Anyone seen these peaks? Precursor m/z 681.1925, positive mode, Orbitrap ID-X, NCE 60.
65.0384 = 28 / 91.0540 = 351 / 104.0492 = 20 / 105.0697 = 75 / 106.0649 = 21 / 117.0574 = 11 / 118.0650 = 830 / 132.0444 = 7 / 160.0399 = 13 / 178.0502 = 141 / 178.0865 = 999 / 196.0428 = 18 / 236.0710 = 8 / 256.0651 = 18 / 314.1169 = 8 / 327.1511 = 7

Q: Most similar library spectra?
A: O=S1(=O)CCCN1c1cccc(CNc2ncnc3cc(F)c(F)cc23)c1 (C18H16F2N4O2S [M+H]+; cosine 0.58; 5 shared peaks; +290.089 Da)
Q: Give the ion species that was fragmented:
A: [M+H]+
Q: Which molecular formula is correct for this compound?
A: C34H36N2O9S2
Q: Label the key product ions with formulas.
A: 178.0865 C10H12NO2+, 118.0650 C8H8N+, 105.0697 C8H9+, 91.0540 C7H7+
Q: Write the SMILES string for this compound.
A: O=S(C)(=O)N(CC(=O)OC)c1ccc(CN(c2ccc(OCc3ccc(C)cc3)c(C(=O)OC)c2)S(=O)(=O)Cc2ccccc2)cc1
Q: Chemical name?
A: PTP1B-IN-2
